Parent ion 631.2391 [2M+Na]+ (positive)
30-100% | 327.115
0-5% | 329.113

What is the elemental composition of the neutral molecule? C16H20N2O2S. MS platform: Bruker timsTOF Pro 2. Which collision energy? 20/40/60 eV combined. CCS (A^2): 264.1.
